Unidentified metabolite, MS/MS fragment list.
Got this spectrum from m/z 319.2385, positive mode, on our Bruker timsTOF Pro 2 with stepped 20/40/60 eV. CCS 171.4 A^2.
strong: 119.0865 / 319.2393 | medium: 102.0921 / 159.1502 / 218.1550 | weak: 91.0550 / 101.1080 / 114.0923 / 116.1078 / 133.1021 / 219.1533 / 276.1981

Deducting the [M+H]+ adduct from the precursor gives 319.2385 - 1.0073 = 318.2312 Da.
Even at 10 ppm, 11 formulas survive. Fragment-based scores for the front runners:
C19H30N2O2 +1.6 ppm, 98%
C16H31FN2O3 -2.0 ppm, 34%
C12H27FN8O +6.4 ppm, 46%
C15H26N8 +10.0 ppm, 66%
m/z 159.1502: C8H19N2O+ (C19H30N2O2); unassigned (C15H26N8).
The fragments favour C19H30N2O2 (+1.6 ppm; RDBE 6).
Here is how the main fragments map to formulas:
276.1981 C17H26NO2+, loss of C2H5N
218.1550 C14H20NO+, loss of C5H11NO
159.1502 C8H19N2O+, loss of C11H12O
119.0865 C9H11+, loss of C10H20N2O2
102.0921 C5H12NO+, loss of C14H19NO
Rough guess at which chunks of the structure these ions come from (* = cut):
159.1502 *N1CCCN(C(C)CO)CC1
119.0865 *Cc1ccc(C)cc1C
So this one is 3-(2,4-dimethylphenyl)-1-[4-(1-hydroxypropan-2-yl)-1,4-diazepan-1-yl]propan-1-one, C19H30N2O2, with SMILES Cc1ccc(CCC(=O)N2CCCN(C(C)CO)CC2)c(C)c1.
